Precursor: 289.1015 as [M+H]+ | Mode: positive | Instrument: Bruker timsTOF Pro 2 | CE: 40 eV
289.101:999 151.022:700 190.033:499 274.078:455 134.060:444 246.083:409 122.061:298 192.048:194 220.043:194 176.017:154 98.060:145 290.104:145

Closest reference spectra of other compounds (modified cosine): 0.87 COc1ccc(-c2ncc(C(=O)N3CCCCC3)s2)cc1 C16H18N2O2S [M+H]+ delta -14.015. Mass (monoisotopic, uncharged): 288.0932. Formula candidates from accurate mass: C15H13F5 (+1.7 ppm), C14H21ClO2S (-3.0 ppm), C15H16N2O2S (+3.4 ppm), C13H18FO4P (+5.4 ppm), C12H20ClF3S (+5.5 ppm); 43 CHNOPSFCl formulas within 10 ppm. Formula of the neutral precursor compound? C15H16N2O2S. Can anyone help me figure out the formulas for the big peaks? 274.078 C14H14N2O2S+, 246.083 C13H14N2OS+, 190.033 C10H8NOS+. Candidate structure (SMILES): COc1ccc(-c2ncc(C(=O)N3CCCC3)s2)cc1. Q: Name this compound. 2-(4-methoxyphenyl)-5-(pyrrolidine-1-carbonyl)-1,3-thiazole.
